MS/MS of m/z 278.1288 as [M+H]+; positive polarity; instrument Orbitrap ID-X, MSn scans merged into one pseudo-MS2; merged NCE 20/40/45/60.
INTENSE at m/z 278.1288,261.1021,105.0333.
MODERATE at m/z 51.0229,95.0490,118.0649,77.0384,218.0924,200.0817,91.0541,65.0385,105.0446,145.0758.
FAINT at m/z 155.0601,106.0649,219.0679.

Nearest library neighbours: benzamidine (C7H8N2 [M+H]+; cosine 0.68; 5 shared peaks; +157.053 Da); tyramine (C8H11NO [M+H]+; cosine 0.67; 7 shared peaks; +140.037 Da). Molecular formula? C17H15N3O. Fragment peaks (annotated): 261.1021 C17H13N2O+, 105.0333 C7H5O+, 77.0384 C6H5+. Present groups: ketone; benzene ring; imidazole. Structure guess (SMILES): c1cccc(C(=O)c2c(N)ncn2-c2ccc(C)cc2)c1.
